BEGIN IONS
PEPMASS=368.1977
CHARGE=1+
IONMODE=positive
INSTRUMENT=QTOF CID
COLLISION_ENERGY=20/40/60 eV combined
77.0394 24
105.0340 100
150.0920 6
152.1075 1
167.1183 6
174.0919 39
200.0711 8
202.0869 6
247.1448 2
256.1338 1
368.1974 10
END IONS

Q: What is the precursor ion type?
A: [M+H]+
Q: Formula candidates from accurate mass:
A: C21H25N3O3 (+2.3 ppm), C20H30ClNO3 (-2.7 ppm), C13H30ClN7OS (-4.6 ppm), C16H26ClN7O (+4.6 ppm); 46 CHNOPSFCl formulas within 10 ppm
Q: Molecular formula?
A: C21H25N3O3
Q: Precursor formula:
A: C21H26N3O3+
Q: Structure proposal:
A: O=C(c1ccccc1)N1CCCC1c1nc(C2CCOC3(CCC3)C2)no1
